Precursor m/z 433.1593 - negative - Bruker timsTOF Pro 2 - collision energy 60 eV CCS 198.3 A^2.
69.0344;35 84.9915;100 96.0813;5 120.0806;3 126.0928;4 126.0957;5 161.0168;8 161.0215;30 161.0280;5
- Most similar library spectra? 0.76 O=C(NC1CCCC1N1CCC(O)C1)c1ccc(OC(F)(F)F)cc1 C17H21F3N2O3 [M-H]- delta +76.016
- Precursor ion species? [M+HCOO]-
- Formulas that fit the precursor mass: C18H23F3N2O4 (+0.3 ppm), C13H24ClF3N6O2 (+2.5 ppm), C21H22F6 (-3.8 ppm), C15H23F2N6O2P (+5.9 ppm), C17H29N2O4PS (+6.5 ppm); 108 CHNOPSFCl formulas within 10 ppm
- Molecular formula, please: C18H23F3N2O4
- Please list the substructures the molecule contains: urea; benzene ring; morpholine; trifluoromethyl
- What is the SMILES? CC(NC(=O)N1CCOC2(CCOCC2)C1)c1ccc(OC(F)(F)F)cc1
